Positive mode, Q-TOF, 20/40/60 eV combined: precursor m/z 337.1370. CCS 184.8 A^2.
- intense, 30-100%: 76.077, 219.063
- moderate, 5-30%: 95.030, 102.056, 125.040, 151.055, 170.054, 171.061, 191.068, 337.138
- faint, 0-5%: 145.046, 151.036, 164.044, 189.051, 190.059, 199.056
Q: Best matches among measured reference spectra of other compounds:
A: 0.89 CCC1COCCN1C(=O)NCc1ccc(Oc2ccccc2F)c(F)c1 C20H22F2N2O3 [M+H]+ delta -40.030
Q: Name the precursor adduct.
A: [M+H]+
Q: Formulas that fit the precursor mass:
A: C11H20F4N2O5 (-3.3 ppm), C17H18F2N2O3 (+3.5 ppm), C10H21FN8S2 (-5.2 ppm), C13H25N2O4PS (+7.3 ppm), C10H23F3N4OS2 (+9.5 ppm); 63 CHNOPSFCl formulas within 10 ppm
Q: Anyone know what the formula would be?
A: C17H18F2N2O3
Q: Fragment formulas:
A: 219.063 C13H9F2O+, 191.068 C12H9F2+, 76.077 C3H10NO+
Q: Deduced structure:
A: CN(CCO)C(=O)NCc1ccc(Oc2ccccc2F)c(F)c1
